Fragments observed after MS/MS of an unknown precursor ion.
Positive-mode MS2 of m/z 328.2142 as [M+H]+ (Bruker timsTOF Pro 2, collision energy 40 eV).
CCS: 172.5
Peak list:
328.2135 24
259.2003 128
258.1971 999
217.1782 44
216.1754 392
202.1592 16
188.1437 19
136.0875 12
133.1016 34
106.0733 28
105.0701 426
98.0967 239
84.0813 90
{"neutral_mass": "327.2059", "precursor_ion": "C18H26N5O+", "diagnostic_ions": "84.0813 = tetrahydropyridinium (piperidine type)", "formula": "C18H25N5O", "smiles": "Cc1ccccc1CCCN1CCCC(n2cnc(C(N)=O)n2)C1"}
